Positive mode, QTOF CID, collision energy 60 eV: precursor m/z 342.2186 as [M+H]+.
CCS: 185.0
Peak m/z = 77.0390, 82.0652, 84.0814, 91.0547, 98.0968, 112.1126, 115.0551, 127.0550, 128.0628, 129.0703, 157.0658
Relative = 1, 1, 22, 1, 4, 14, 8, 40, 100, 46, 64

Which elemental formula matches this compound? C20H27N3O2. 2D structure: CN(CC1(N(C)C)CCC1)C(=O)NC(c1ccccc1)c1ccco1.
